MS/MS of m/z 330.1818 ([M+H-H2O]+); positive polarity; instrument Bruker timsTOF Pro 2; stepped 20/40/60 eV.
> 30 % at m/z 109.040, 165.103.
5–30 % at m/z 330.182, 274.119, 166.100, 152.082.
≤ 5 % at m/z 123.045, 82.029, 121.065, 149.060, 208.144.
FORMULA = C18H25N3O4
SMILES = CCOC(=O)N1CCN(C(=O)CNC(=O)c2cc(C)cc(C)c2)CC1
